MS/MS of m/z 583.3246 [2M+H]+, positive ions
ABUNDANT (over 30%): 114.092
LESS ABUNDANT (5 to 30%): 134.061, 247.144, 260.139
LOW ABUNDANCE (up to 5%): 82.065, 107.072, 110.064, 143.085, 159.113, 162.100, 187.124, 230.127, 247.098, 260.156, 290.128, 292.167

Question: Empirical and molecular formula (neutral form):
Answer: C15H21N3O3
Question: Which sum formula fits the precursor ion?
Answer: C30H43N6O6+
Question: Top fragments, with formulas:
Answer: 260.139 C14H18N3O2+, 247.144 C14H19N2O2+, 134.061 C8H8NO+, 114.092 C6H12NO+, 82.065 C5H8N+
Question: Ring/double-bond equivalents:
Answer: 7
Question: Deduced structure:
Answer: COCC1(C(N)=O)CCCN1C(=O)Cc1ccc(C)nc1
Question: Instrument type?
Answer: Bruker timsTOF Pro 2
Question: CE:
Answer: 60 eV
Question: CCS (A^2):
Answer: 230.0
